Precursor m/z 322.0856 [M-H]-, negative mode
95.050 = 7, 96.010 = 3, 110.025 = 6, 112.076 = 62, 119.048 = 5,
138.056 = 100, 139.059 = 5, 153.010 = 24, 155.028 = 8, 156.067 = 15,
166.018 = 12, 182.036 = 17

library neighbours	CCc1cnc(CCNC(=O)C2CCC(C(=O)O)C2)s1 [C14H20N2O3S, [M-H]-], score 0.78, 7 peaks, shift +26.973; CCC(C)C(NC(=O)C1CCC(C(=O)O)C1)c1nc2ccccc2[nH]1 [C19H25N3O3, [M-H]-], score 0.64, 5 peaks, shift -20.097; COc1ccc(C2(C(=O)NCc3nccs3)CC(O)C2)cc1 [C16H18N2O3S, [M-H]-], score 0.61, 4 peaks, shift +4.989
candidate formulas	C9H17F4N3O3S (+0.6 ppm), C16H18ClNO4 (+1.4 ppm), C13H15FN5O2P (-5.8 ppm), C17H16F3NS (-8.3 ppm); 64 CHNOPSFCl formulas within 10 ppm
formula	C16H18ClNO4
groups	carboxylic acid; amide; benzene ring; aryl chloride
smiles	O=C(O)C1CCC(C(=O)NCc2cc(Cl)cc3c2OCC3)C1
instrument	Bruker timsTOF Pro 2
collision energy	60 eV
ccs	173.1
